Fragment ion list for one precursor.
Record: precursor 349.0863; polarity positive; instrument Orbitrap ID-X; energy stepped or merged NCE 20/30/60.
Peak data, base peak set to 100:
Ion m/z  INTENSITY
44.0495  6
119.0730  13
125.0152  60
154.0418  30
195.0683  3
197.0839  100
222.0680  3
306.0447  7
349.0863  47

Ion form [M+H]+; neutral M computed as 349.0863 - 1.0073 = 348.0790.
5 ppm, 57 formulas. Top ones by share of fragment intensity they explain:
C16H14ClFN4O2 +0.3 ppm, 100%
C17H18ClN2O2P -1.2 ppm, 100%
C18H18Cl2N2O -1.7 ppm, 100%
Tied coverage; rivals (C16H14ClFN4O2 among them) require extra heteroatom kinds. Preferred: C18H18Cl2N2O, -1.7 ppm, RDBE 10.
Breaking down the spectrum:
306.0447 C16H14Cl2NO+, loss of C2H5N
197.0839 C10H14ClN2+, loss of C8H5ClO
154.0418 C8H9ClN+, loss of C10H10ClNO
125.0152 C7H6Cl+, loss of C11H13ClN2O; chlorobenzyl
119.0730 C8H9N+, loss of C10H10Cl2NO
Substructures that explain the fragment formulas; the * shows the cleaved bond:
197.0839 *N1CCN(c2ccc(Cl)cc2)CC1
125.0152 *Cc1ccc(Cl)cc1
The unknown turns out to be 2-(4-chlorophenyl)-1-[4-(4-chlorophenyl)piperazin-1-yl]ethanone; its formula is C18H18Cl2N2O and its SMILES is O=C(Cc1ccc(Cl)cc1)N1CCN(c2ccc(Cl)cc2)CC1.
